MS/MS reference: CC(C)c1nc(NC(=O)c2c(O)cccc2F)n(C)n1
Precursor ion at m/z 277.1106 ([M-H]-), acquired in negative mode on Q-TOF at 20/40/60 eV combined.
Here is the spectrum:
91.0195 16
111.0251 100 C6H4FO-
124.0752 14
139.0984 14 C6H11N4-
189.0544 11
230.0933 4 C12H12N3O2-
277.1111 87 C13H14FN4O2-
Collision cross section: 167.0
